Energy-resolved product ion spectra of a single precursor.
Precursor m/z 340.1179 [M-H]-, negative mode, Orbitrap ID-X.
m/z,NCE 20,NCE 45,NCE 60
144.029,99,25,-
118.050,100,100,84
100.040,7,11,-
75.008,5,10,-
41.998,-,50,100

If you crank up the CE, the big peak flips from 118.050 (C4H8NO3-) to 41.998 (CNO-).
- Based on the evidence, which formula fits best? C19H19NO5
- Name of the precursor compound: Fmoc-O-methyl-D-Ser
- Predicted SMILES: COCC(NC(=O)OCC1c2ccccc2-c2ccccc21)C(=O)O
